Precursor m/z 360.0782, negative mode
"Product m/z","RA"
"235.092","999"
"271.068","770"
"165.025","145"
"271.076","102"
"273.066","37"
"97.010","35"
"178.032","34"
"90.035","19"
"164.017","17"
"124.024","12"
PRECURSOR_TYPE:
[M+HCOO]-
Candidate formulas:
C13H18ClN3O2S (-2.6 ppm), C8H15F2N5O4S (-4.1 ppm), C9H11F2N9S (-8.3 ppm); 58 CHNOPSFCl formulas within 10 ppm
Empirical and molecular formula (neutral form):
C13H18ClN3O2S
Interpreted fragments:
271.068 C12H16ClN2OS-; 235.092 C12H15N2OS-; 178.032 C9H8NOS-
Assigned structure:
NC(=O)N1CCCC(C(=O)NCCc2ccc(Cl)s2)C1
Which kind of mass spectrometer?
Bruker timsTOF Pro 2
CE:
20/40/60 eV combined
Collision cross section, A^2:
182.7
